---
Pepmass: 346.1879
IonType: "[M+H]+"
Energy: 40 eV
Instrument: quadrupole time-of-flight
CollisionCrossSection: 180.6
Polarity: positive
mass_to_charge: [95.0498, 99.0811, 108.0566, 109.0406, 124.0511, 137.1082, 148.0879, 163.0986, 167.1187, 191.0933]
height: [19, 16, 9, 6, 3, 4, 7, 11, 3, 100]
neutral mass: 345.1801
candidate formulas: C9H25ClFN9O2 (+0.7 ppm), C17H23N5O3 (+1.5 ppm), C9H28ClN9OS (-5.7 ppm), C12H21F2N9O (-8.9 ppm); 37 CHNOPSFCl formulas within 10 ppm
formula: C17H23N5O3
fragments: 191.0933 C9H11N4O+, 163.0986 C8H11N4+, 108.0566 C5H6N3+, 99.0811 C6H11O+, 95.0498 C6H7O+
smiles: COC1(C(=O)N2CC(C)(c3nnc(-c4cn(C)cn4)o3)C2)CCCC1
